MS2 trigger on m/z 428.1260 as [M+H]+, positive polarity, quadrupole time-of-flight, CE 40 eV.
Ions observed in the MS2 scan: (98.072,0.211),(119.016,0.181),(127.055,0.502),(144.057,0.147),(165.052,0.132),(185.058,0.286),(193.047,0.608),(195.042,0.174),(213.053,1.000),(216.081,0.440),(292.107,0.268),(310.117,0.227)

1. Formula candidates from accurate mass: C19H20F3N3O3S (+2.3 ppm), C22H19F2N3O2S (+5.0 ppm), C15H22ClF3N5O2P (+8.3 ppm), C18H22ClN3O7 (+9.6 ppm); 219 CHNOPSFCl formulas within 10 ppm
2. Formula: C19H20F3N3O3S
3. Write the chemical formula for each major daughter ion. 310.117 C15H15F3N3O+, 292.107 C15H13F3N3+, 213.053 C11H8F3O+, 185.058 C10H8F3+, 127.055 C10H7+
4. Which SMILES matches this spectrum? Cc1cc(NC(=O)C2CC2c2ccc(C(F)(F)F)cc2)n(C2CCS(=O)(=O)C2)n1
